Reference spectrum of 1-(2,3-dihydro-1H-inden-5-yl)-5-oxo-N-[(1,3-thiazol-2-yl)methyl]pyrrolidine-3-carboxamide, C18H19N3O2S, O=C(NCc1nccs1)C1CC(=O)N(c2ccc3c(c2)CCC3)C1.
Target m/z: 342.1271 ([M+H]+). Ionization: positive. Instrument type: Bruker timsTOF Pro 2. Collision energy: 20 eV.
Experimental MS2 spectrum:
m/z | norm. int. | assignment
---: | ---: | ---:
98.007 | 6 | C4H4NS+
115.033 | 3 | C4H7N2S+
146.097 | 100 | C10H12N+
197.038 | 92 | 
342.128 | 73 | C18H20N3O2S+
CCS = 176.4
